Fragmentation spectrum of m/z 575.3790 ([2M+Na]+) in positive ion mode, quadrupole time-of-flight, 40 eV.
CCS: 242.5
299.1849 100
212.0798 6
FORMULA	C15H24N4O
RDBE	6
SMILES	C1CC1C(NC(=O)N(CC)C(C)C)c1nccc(C)n1
